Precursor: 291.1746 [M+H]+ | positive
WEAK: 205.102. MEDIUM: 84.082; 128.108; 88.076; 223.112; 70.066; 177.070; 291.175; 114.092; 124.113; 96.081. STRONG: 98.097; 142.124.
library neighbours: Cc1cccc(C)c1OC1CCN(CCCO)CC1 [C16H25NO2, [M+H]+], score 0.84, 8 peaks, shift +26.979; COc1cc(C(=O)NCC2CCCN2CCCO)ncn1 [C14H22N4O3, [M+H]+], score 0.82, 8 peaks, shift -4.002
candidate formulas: C8H21F3N6O2 (-1.7 ppm), C13H26N2O3S (+3.1 ppm), C14H19FN6 (+6.2 ppm); 13 CHNOPSFCl formulas within 10 ppm
formula: C13H26N2O3S
precursor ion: C13H27N2O3S+
fragments: 142.124 C8H16NO+, 98.097 C6H12N+, 84.082 C5H10N+
diagnostic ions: 84.082 = tetrahydropyridinium (piperidine type)
smiles: C1CC(S(=O)(=O)NC2CCCC2)CN(CCCO)C1
instrument: Bruker timsTOF Pro 2
collision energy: 40 eV
ccs: 171.5
